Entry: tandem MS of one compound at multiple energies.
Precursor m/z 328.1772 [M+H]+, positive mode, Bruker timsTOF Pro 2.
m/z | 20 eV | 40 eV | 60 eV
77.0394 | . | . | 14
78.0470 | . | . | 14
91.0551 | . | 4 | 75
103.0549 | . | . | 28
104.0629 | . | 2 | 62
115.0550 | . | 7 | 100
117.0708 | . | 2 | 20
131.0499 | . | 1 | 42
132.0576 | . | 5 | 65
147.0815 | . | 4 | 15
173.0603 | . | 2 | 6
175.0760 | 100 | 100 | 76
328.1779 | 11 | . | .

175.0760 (C11H11O2+) is most intense at low collision energy but is overtaken by 115.0550 (C9H7+) at high collision energy.
FRAGMENTS	175.0760 C11H11O2+, 147.0815 C10H11O+, 131.0499 C9H7O+, 117.0708 C9H9+, 115.0550 C9H7+, 104.0629 C8H8+, 103.0549 C8H7+, 91.0551 C7H7+
FORMULA	C17H21N5O2
SMILES	COc1ccc(C(=O)N2CCCC(c3nnn[nH]3)C2)cc1C1CC1
